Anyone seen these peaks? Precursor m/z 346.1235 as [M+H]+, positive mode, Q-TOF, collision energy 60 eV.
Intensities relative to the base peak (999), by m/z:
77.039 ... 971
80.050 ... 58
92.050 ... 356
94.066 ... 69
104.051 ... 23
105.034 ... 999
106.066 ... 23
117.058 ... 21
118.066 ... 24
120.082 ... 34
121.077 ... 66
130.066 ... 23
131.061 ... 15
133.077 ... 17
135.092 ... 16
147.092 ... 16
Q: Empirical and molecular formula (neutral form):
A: C17H19N3O3S
Q: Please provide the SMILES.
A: CN(Cc1ccccn1)S(=O)(=O)C1CN(C(=O)c2ccccc2)C1
